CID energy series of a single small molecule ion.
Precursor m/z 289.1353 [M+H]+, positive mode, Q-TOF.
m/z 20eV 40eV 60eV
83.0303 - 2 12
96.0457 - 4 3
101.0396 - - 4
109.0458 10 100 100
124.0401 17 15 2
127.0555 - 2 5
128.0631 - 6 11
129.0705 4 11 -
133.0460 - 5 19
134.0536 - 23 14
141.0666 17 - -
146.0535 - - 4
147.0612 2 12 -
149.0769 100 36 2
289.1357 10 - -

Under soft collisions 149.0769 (C10H10F+) leads; under hard collisions 109.0458 (C7H6F+) leads.
FRAGMENTS: 149.0769 C10H10F+; 147.0612 C10H8F+; 141.0666 C6H9N2O2+; 134.0536 C9H7F+; 133.0460 C9H6F+; 124.0401 C6H6NO2+; 109.0458 C7H6F+
FORMULA: C16H17FN2O2
SMILES: CCc1nc(C(=O)NC2CC(c3ccccc3F)C2)co1
NAME: 2-ethyl-N-[(1r,3r)-3-(2-fluorophenyl)cyclobutyl]-1,3-oxazole-4-carboxamide
